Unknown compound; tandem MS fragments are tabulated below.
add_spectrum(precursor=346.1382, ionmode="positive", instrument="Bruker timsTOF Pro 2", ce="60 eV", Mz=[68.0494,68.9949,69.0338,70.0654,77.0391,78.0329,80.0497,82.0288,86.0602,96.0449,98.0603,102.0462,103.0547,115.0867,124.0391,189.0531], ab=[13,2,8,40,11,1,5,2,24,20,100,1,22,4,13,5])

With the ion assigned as [M+H]+, the free molecule has mass 346.1382 - 1.0073 = 345.1309.
Accurate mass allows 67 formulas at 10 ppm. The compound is C15H18F3N3O3 (+2.6 ppm, 7 rings plus double bonds).
Identify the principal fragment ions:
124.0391 C6H6NO2+, loss of C9H13F3N2O
103.0547 C8H7+, loss of C7H12F3N3O3
98.0603 C5H8NO+, loss of C10H11F3N2O2
96.0449 C5H6NO+, loss of C10H13F3N2O2
86.0602 C4H8NO+, loss of C11H11F3N2O2
70.0654 C4H8N+, loss of C11H11F3N2O3; pyrrolinium (proline/pyrrolidine immonium)
68.0494 C4H6N+, loss of C11H13F3N2O3
Substructure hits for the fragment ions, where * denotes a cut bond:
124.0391 *C(=O)C1CCN(C(*)=O)C1
103.0547 *CCc1ccc(*)cc1
70.0654 *C1CCN(*)C1
68.0494 *C1CCN(*)C1
Record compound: N1-{2-[4-(trifluoromethoxy)phenyl]ethyl}pyrrolidine-1,3-dicarboxamide [C15H18F3N3O3] NC(=O)C1CCN(C(=O)NCCc2ccc(OC(F)(F)F)cc2)C1
